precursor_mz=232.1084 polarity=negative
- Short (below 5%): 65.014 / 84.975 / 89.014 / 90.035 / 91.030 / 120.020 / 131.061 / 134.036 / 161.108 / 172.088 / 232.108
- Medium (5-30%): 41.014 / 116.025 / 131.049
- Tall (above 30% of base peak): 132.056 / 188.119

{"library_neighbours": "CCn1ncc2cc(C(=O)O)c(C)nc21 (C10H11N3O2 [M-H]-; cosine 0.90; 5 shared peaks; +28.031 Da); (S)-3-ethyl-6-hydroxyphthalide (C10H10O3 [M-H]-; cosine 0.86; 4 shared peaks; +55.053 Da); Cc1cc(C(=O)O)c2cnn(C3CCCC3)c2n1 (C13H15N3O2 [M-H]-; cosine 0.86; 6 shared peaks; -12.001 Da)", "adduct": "[M-H]-", "neutral_mass": "233.1164", "candidate_formulas": "C7H16ClN7 (+0.5 ppm), C7H15F4N3O (+2.4 ppm), C12H15N3O2 (-3.2 ppm)", "formula": "C12H15N3O2", "precursor_ion": "C12H14N3O2-", "smiles": "CCC(C)n1ncc2c(C(=O)O)cc(C)nc21", "instrument": "Orbitrap ID-X, MSn scans merged into one pseudo-MS2", "collision_energy": "stepped or merged NCE 15/20/30/40/60"}
